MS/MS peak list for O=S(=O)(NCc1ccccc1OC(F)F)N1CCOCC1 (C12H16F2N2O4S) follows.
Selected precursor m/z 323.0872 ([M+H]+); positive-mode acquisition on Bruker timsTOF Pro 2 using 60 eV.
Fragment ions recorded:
     mass   rel_int       Ion
  109.045      1.00    C7H6F+
   83.029      0.32
  107.049      0.24    C7H7O+
   77.039      0.10     C6H5+
   79.055      0.05
   91.055      0.03     C7H7+
   89.039      0.03     C7H5+
